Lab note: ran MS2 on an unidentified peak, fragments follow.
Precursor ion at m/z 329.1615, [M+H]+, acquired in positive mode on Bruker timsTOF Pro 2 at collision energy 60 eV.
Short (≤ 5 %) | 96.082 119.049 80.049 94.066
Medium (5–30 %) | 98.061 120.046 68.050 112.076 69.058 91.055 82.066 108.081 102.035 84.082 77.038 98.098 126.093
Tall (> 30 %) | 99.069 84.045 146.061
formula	C17H20N4O3
smiles	Cc1noc(C2C(C)OCCN2CCOc2ccccc2C#N)n1
